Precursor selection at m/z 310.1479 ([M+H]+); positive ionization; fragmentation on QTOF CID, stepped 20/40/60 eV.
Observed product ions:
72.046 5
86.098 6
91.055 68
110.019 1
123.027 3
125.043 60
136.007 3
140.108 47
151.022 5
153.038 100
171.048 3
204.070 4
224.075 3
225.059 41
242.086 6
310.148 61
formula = C16H23NO3S
groups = amide, benzene ring
smiles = Cc1ccc(S(=O)(=O)CCC(=O)NC2CCCC2)c(C)c1
